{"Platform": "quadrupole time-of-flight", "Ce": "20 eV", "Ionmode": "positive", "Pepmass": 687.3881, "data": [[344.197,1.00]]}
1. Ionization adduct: [2M+H]+
2. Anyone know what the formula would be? C19H25N3O3
3. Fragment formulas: 344.197 C19H26N3O3+
